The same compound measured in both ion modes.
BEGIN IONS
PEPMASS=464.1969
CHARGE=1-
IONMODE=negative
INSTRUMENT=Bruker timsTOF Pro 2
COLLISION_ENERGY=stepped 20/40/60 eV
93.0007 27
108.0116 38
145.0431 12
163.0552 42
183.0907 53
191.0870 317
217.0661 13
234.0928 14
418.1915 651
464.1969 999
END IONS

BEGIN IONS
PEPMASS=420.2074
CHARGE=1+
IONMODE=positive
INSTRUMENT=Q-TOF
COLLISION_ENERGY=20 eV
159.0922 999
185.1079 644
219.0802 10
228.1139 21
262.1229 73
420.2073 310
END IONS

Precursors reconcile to 419.1987 from 464.1969 as [M+HCOO]-, 419.2001 from 420.2074 as [M+H]+.
formula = C20H29N5O3S
fragments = from the [M+HCOO]- precursor, 418.1915 C20H28N5O3S-; 108.0116 C2H6NO2S-
smiles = CCS(=O)(=O)N1CCC(NC(=O)NC(C)c2cnn(-c3ccccc3)c2C)CC1
